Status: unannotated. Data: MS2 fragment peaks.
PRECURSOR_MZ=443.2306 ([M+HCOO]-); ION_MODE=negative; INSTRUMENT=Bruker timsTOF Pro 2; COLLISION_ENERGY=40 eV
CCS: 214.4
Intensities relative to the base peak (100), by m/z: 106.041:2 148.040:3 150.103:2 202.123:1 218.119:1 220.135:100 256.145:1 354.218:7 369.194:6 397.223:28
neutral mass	398.2318
precursor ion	C23H31N4O5-
fragments	397.223 C22H29N4O3-, 369.194 C20H25N4O3-, 354.218 C21H28N3O2-, 220.135 C13H18NO2-, 148.040 C8H6NO2-
neutral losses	CH2O2 (formic acid from the adduct) to 397.223, C3H6O2 (C3H6O2 (methyl acetate or propionic acid)) to 369.194
formula	C22H30N4O3
rdbe	10
groups	phenol, alcohol, urea, benzene ring, pyrazole
smiles	Cn1nc(C2CCC2)cc1NC(=O)N(Cc1cccc(O)c1)C1CCC(O)CC1
